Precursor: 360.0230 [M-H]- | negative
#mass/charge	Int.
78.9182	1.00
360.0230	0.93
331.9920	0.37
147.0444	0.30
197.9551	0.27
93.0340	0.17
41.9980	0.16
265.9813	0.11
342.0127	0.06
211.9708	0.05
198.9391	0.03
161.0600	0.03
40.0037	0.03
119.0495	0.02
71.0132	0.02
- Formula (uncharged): C17H16BrNO3
- Detected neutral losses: H2O (water) to 342.0127; C2H4 (ethylene) to 331.9920
- Sum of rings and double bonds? 10
- Which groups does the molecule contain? amide; alcohol; benzene ring; aryl bromide
- Structure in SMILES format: O=C(NCC1(O)CCOc2ccccc21)c1cccc(Br)c1
- MS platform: Orbitrap ID-X
- Which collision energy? NCE 20/30/45/60 merged
